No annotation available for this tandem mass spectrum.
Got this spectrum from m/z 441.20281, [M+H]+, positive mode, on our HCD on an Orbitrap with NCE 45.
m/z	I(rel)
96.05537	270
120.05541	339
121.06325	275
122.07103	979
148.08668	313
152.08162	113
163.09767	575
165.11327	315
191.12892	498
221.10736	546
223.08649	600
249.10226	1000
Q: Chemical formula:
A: C25H24N6O2
Q: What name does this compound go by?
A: 1-[4-(PYRIMIDIN-2-YL)PIPERAZIN-1-YL]-2-[4-(QUINOXALIN-2-YL)PHENOXY]PROPAN-1-ONE
Q: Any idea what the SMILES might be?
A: CC(Oc1ccc(-c2cnc3ccccc3n2)cc1)C(=O)N1CCN(c2ncccn2)CC1
